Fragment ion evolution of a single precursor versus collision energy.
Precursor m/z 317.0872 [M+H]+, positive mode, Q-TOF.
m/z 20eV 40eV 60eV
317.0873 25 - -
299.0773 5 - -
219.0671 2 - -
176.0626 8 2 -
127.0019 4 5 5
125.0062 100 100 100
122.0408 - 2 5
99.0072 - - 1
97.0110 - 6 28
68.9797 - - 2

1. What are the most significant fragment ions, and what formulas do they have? 125.0062 C6H5OS+; 97.0110 C5H5S+
2. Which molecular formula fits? C15H13FN4OS
3. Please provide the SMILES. Cc1ccsc1C(=O)NCc1nc(-c2ccc(F)cc2)n[nH]1
